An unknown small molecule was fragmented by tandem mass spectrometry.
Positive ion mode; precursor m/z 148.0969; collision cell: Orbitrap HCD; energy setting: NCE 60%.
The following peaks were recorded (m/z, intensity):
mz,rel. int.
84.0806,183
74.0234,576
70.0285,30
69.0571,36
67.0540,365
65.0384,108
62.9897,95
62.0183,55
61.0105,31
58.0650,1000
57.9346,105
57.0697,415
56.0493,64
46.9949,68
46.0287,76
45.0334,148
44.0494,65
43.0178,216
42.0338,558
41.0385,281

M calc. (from [M+H]+): 148.0969 - 1.0073 = 147.0896 Da
Unambiguously C6H13NO3: the only formula within 5 ppm (+0.5 ppm, RDBE 1).
Reading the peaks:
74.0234 C2H4NO2+, loss of C4H10O
67.0540 C5H7+, loss of CH7NO3
58.0650 C3H8N+, loss of C3H6O3
57.0697 C4H9+, loss of C2H5NO3; butyl cation
42.0338 C2H4N+, loss of C4H10O3
Suggested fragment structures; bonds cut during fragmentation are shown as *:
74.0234 *C(N)C(=O)O
58.0650 *C(C)C(*)N
57.0697 *C(C)C(*)C
The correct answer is Hydroxyisoleucine, C6H13NO3, SMILES CC(O)C(C)C(N)C(=O)O.
NP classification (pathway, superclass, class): Amino acids and Peptides / Small peptides / Aminoacids
